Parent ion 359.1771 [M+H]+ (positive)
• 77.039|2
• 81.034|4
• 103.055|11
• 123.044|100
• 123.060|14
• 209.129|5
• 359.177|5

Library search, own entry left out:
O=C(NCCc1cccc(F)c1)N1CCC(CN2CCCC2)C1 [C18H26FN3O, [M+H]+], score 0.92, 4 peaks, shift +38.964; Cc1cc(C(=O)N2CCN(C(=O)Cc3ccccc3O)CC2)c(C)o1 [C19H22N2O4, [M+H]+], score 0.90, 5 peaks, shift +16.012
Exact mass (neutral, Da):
358.1693
What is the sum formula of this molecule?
C20H23FN2O3
Any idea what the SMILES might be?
Cc1cc(C(=O)N2CCN(C(=O)C(C)c3ccccc3F)CC2)c(C)o1
Instrument:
Bruker timsTOF Pro 2
CE:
20/40/60 eV combined
Collision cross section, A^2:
186.1
